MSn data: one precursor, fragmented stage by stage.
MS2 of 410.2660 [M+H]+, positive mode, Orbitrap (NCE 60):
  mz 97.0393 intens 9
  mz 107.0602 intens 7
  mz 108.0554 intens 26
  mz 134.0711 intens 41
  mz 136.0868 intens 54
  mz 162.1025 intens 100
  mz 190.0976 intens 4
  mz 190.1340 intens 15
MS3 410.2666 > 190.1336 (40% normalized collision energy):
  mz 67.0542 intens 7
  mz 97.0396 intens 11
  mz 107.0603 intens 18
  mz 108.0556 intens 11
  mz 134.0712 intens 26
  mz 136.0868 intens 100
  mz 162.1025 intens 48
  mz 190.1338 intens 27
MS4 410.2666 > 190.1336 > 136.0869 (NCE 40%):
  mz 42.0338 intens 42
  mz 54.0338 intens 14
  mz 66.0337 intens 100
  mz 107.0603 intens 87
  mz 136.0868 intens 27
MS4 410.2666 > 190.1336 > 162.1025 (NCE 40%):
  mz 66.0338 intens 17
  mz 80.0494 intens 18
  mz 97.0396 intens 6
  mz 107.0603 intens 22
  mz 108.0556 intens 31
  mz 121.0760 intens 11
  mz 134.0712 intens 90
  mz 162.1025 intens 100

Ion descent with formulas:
C22H32N7O+ -(C11H16N4O)-> C11H16N3+ -(C4H6)-> C7H10N3+
C22H32N7O+ -(C11H16N4O)-> C11H16N3+ -(C2H4)-> C9H12N3+
FORMULA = C22H31N7O
SMILES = Cc1cc(N2CCC(N(C)C(=O)C3CCCN(c4ncccn4)C3)CC2)nc(C)n1
